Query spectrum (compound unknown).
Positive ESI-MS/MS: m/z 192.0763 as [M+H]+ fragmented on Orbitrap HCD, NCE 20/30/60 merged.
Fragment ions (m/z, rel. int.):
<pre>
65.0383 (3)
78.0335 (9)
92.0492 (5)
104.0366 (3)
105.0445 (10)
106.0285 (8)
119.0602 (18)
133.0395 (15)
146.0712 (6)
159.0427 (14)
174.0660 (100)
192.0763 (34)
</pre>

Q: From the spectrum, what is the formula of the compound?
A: C9H9N3O2
Q: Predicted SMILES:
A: n1(C)cc(-c2c[nH]cc2C(=O)O)cn1
